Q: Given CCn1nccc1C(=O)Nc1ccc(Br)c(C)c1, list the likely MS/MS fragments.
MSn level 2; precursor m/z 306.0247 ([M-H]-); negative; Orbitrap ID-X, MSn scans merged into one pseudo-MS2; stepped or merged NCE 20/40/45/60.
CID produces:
dominant [> 30 %]:
306.024 [C13H13BrN3O-]; 67.030 [C3H3N2-]
intermediate [5–30 %]:
78.919 [Br-]; 68.050; 277.993 [C11H9BrN3O-]
minor [≤ 5 %]:
209.955 [C8H5BrNO-]; 41.998 [CNO-]
